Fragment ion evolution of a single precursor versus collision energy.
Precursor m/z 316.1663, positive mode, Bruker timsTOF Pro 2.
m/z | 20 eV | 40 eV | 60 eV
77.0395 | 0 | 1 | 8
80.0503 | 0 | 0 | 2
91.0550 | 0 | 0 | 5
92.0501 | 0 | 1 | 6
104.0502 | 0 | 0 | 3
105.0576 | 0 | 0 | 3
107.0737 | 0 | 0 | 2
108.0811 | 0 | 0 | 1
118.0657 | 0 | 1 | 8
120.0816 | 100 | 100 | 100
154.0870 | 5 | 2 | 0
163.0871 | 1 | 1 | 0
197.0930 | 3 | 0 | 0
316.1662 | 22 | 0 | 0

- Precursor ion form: [M+H]+
- Fragment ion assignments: 120.0816 C8H10N+
- Molecular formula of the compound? C17H21N3O3
- Best-matching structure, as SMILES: Cc1cnccc1CCNC(=O)N1CCOC(c2ccco2)C1
- Name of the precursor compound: 2-(furan-2-yl)-N-[2-(3-methylpyridin-4-yl)ethyl]morpholine-4-carboxamide
